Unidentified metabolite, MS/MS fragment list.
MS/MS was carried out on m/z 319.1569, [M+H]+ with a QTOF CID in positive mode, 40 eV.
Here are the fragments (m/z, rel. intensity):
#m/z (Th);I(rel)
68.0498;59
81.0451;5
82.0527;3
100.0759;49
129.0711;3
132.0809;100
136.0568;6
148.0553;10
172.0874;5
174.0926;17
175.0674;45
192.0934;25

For [M+H]+ the neutral molecule weighs 319.1569 - 1.0073 = 318.1496.
Formula: C16H19FN4O2, +1.3 ppm, RDBE 9 (one of 38 candidates at 10 ppm).
Fragment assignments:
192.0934 C10H11FN3+, loss of C6H9NO2
175.0674 C10H8FN2+, loss of C6H12N2O2
172.0874 C10H10N3+, loss of C6H10FNO2
100.0759 C5H10NO+, loss of C11H10FN3O
81.0451 C4H5N2+, loss of C12H15FN2O2
68.0498 C4H6N+, loss of C12H14FN3O2
Cleaved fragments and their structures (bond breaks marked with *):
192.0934 *Nc1cnn(-c2ccccc2F)c1C
175.0674 *c1cnn(-c2ccccc2F)c1C
172.0874 *Nc1cnn(-c2ccccc2*)c1C
100.0759 *C1CC(OC)CN1
Name: (2R,4R)-N-[1-(2-fluorophenyl)-5-methyl-1H-pyrazol-4-yl]-4-methoxypyrrolidine-2-carboxamide; Formula: C16H19FN4O2; SMILES: O=C(Nc1cnn(-c2ccccc2F)c1C)C1CC(OC)CN1
